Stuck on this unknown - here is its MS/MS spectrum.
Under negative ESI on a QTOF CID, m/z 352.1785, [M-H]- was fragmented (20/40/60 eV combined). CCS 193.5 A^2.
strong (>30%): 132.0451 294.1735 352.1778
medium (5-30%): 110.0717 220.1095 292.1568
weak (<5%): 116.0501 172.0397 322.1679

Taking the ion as [M-H]-, the neutral mass is 352.1785 + 1.0073 = 353.1858 Da.
35 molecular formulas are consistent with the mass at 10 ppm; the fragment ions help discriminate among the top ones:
C16H24FN5O3 -1.5 ppm, 100%
C19H23N5O2 +1.7 ppm, 100%
C17H28N3O3P -3.0 ppm, 100%
C16H27N5O2S -7.8 ppm, 100%
Parsimony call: C19H23N5O2 (+1.7 ppm, RDBE 11) beats C16H24FN5O3, which covers the fragments equally but needs more heteroatom kinds.
Working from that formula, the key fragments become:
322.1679 C18H20N5O-, loss of formaldehyde (CH2O)
294.1735 C17H20N5-, loss of C2H2O2
292.1568 C17H18N5-, loss of C2H4O2
220.1095 C11H14N3O2-, loss of C8H8N2
172.0397 C10H6NO2-, loss of C9H16N4
132.0451 C8H6NO-, loss of C11H16N4O
110.0717 C5H8N3-, loss of C14H14N2O2
Substructure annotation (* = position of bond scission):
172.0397 *C(=O)COc1ccc(CC#N)cc1
132.0451 *Oc1ccc(CC#N)cc1
110.0717 *c1nc(C(C)C)nn1*
Pretty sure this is CC(C)c1nc2n(n1)CCCC2NC(=O)COc1ccc(CC#N)cc1 - formula checks out as C19H23N5O2.
